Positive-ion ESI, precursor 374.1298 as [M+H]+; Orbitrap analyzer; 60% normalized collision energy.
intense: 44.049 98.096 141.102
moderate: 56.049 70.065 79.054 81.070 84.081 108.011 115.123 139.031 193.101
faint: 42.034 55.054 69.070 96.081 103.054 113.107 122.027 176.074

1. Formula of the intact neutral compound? C16H24ClN3O3S
2. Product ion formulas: 193.101 C7H17N2O2S+; 141.102 C7H13N2O+; 98.096 C6H12N+; 81.070 C6H9+; 44.049 C2H6N+
3. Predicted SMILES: N(CC1CCCCN1C(=O)NCCc1ccc(Cl)cc1)S(C)(=O)=O
